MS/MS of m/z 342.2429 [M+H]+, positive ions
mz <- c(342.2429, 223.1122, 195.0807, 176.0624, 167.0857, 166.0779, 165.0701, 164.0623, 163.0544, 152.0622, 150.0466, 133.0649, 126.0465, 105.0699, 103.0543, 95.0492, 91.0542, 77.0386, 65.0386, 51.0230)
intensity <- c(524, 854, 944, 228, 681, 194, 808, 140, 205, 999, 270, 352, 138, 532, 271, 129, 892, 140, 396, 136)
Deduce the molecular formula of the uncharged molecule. C22H31NO2
Diagnostic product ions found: 91.0542 = benzyl/tropylium
What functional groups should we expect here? phenol, alcohol, tertiary amine, benzene ring
Annotation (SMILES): CC(C)N(CCC(c1ccccc1)c1cc(CO)ccc1O)C(C)C
What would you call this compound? Desfesoterodine
Instrument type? Orbitrap ID-X, MSn scans merged into one pseudo-MS2
Energy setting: stepped or merged NCE 20/40/45/60
